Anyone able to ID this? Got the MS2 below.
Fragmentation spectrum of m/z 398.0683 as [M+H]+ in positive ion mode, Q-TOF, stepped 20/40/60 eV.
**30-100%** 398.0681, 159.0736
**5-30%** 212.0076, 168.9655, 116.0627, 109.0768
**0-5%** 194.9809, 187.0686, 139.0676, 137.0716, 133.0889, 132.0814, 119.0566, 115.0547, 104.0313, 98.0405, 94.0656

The [M+H]+ assignment implies a neutral mass of 398.0683 - 1.0073 = 397.0610 Da.
Allowing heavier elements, C17H18BrF2N3O fits at +2.2 ppm (RDBE 9).
Main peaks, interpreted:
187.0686 C8H9F2N2O+, loss of C9H10BrN
159.0736 C7H9F2N2+, loss of C10H10BrNO
115.0547 C9H7+, loss of C8H12BrF2N3O
Compound: Cc1nn(C(F)F)c(C)c1CC(=O)NC1CC1c1ccccc1Br; Formula: C17H18BrF2N3O
